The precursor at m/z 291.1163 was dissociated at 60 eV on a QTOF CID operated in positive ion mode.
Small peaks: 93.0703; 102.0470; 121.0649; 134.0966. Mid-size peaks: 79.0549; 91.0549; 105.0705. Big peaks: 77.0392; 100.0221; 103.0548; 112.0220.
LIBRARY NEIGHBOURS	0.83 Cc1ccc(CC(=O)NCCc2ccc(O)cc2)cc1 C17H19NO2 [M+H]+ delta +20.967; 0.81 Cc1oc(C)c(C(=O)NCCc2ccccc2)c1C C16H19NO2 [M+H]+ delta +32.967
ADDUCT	[M+H]+
NEUTRAL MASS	290.1089
FORMULA	C15H18N2O2S
FRAGMENTS	112.0220 C5H6NS+, 103.0548 C8H7+, 100.0221 C4H6NS+, 91.0549 C7H7+, 77.0392 C6H5+
SMILES	CN(CCc1nccs1)C(=O)C(CO)c1ccccc1
NAME	3-hydroxy-N-methyl-2-phenyl-N-[2-(1,3-thiazol-2-yl)ethyl]propanamide
